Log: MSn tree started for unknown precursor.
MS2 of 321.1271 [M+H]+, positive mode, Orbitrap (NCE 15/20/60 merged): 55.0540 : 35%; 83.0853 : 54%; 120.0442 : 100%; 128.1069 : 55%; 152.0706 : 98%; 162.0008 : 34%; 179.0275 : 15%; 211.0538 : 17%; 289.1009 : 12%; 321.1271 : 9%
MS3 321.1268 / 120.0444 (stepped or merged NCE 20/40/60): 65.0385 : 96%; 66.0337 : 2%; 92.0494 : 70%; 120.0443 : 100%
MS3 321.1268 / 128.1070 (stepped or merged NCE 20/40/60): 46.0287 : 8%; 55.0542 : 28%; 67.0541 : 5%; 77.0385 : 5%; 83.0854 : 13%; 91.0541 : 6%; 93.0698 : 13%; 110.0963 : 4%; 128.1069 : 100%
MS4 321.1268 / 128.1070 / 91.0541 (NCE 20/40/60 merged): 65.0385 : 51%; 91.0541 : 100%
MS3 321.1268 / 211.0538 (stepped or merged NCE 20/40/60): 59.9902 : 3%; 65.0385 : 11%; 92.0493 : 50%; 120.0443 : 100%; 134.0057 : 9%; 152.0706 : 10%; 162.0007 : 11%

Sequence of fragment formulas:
C16H21N2O3S+, minus C9H15NO2S gives C7H6NO+
C16H21N2O3S+, minus C9H7NO2S gives C7H14NO+, minus H7NO gives C7H7+
C16H21N2O3S+, minus C7H10O gives C9H11N2O2S+
Proposed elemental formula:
C16H20N2O3S
Suggested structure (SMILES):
C1CCCC(C(=O)NC(=S)Nc2ccccc2C(=O)OC)C1
